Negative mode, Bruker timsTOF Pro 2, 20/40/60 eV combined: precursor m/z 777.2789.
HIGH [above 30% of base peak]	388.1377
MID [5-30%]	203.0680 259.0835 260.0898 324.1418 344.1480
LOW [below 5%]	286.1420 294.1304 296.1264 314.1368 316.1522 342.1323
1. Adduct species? [2M-H]-
2. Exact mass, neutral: 389.1439
3. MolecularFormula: C21H21F2NO4
4. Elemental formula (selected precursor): C42H41F4N2O8-
5. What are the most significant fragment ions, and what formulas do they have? 260.0898 C15H12F2NO-; 203.0680 C13H9F2-
6. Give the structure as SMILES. Cc1cc(F)ccc1-c1ccc(C(=O)N(CC(=O)O)C2CCOCC2)cc1F
